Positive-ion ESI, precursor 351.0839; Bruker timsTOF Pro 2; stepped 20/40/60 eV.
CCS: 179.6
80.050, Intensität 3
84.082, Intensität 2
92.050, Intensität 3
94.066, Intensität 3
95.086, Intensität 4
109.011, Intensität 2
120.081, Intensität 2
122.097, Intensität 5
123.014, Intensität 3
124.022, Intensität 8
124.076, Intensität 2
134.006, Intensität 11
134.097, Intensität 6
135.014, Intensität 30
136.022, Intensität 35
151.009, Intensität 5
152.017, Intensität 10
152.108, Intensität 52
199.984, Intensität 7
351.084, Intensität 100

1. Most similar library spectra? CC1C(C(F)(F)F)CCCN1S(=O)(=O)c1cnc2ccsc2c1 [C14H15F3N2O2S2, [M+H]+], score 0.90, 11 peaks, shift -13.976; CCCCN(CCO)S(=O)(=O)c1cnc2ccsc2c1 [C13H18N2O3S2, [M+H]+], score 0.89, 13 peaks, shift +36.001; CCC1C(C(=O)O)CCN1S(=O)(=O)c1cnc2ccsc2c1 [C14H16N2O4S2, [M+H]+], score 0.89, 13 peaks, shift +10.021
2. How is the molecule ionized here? [M+H]+
3. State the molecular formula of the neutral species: C16H18N2O3S2
4. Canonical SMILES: O=S(=O)(c1cnc2ccsc2c1)N1CC2(CCC2)C2COCC21
